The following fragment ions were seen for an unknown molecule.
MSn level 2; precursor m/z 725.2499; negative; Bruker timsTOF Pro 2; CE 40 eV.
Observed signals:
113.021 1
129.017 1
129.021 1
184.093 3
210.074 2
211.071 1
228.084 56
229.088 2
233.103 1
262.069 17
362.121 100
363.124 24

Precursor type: [2M-H]-
Best-fit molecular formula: C19H19F2NO4
Canonical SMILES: CC(CNC(=O)C(Oc1ccc(F)c(F)c1)c1ccccc1)CC(=O)O
Known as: 4-[2-(3,4-difluorophenoxy)-2-phenylacetamido]-3-methylbutanoic acid
